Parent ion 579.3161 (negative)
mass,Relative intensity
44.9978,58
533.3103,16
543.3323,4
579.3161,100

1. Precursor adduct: [M+HCOO]-
2. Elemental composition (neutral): C30H46O8
3. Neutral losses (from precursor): CH2O2 (formic acid from the adduct) to 533.3103
4. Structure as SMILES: COC1C(O)C(C)OC(OC2CCC3(C)C(CCC4C3CCC3(C)C(C5=CC(=O)OC5)CCC43O)C2)C1O
5. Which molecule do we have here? Neriifolin
6. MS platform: Orbitrap ID-X
7. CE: stepped or merged NCE 15/20/60
